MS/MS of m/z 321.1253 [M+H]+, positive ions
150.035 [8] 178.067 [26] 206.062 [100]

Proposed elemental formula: C16H17FN2O4
How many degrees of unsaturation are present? 9
Enter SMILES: O=C(NC1(C(=O)O)CCC1)c1cc(N2CCCC2=O)ccc1F
Which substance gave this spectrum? 1-[2-fluoro-5-(2-oxopyrrolidin-1-yl)benzamido]cyclobutane-1-carboxylic acid
Instrument: Bruker timsTOF Pro 2
CE: 40 eV
CCS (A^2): 173.4
